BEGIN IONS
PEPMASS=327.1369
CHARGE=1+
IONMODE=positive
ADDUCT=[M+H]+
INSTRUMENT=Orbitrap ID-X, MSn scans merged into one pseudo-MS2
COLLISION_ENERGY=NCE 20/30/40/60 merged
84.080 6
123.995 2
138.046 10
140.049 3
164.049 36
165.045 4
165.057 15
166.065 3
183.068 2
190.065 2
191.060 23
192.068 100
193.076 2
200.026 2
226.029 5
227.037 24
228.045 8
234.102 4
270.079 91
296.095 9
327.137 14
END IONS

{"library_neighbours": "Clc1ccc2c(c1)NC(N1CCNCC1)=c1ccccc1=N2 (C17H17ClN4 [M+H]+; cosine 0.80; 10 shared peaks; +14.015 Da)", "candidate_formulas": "C18H19ClN4 (-0.6 ppm), C9H23N6O3PS (+1.9 ppm), C23H18O2 (-3.2 ppm), C21H17F3 (+4.3 ppm); 27 CHNOPSFCl formulas within 5 ppm", "formula": "C18H19ClN4", "fragments": "296.095 C17H15ClN3+, 270.079 C15H13ClN3+, 228.045 C13H9ClN2+, 227.037 C13H8ClN2+, 192.068 C13H8N2+, 191.060 C13H7N2+, 165.057 C12H7N+, 164.049 C12H6N+", "neutral_losses": "CH5N (methylamine) to 296.095", "rdbe": "11", "smiles": "CN1CCN(C2=Nc3cc(Cl)ccc3Nc3ccccc32)CC1", "name": "clozapine"}
